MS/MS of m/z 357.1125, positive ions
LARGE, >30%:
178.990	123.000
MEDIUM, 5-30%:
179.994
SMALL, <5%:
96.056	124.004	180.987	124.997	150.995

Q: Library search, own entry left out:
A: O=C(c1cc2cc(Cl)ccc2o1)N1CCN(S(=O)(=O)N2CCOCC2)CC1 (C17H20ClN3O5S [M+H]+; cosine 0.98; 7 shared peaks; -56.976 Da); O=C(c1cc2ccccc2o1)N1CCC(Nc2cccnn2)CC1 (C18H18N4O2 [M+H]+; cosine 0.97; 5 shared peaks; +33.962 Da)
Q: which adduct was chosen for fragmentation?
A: [M+H]+
Q: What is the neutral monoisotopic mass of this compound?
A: 356.1040
Q: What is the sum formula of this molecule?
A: C18H17ClN4O2
Q: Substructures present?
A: amide; benzene ring; piperidine; furan; aryl chloride
Q: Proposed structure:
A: C(=O)(c1cc2cc(Cl)ccc2o1)N1CCC(Nc2cccnn2)CC1
Q: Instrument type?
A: Bruker timsTOF Pro 2
Q: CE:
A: 60 eV
Q: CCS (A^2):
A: 184.7
